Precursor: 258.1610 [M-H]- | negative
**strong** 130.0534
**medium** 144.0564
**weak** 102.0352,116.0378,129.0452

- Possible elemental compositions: C15H21N3O (-0.7 ppm), C13H26NO2P (-7.1 ppm), C14H26ClNO (-7.8 ppm); 6 CHNOPSFCl formulas within 10 ppm
- Provide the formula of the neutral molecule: C15H21N3O
- What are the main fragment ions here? 144.0564 C8H6N3-, 130.0534 C8H6N2-
- Can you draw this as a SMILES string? OCC1CCC(NCc2ccc3[nH]cnc3c2)CC1
- Instrument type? Bruker timsTOF Pro 2
- CE: 60 eV
- Collision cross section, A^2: 169.8
